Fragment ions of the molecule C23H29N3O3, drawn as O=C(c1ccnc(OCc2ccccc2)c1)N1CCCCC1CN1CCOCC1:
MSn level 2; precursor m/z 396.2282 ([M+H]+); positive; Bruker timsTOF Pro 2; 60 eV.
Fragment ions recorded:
s, above 30% of base peak: 91.0543 [C7H7+] | m, 5-30%: 190.1107 [C11H14N2O+]	309.1599 [C19H21N2O2+]	94.0288 [C5H4NO+]	166.0658 [C12H8N+]	176.1076 [C11H14NO+]	163.0998 [C10H13NO+]	156.0813 [C11H10N+]	212.0714 [C13H10NO2+]	184.0759 [C12H10NO+]	141.0707	129.0698 | w, below 5%: 148.0759 [C9H10NO+]	82.0651 [C5H8N+]	189.1028 [C11H13N2O+]	97.0883 [C6H11N+]	135.1048 [C9H13N+]	162.0919 [C10H12NO+]
CCS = 205.9
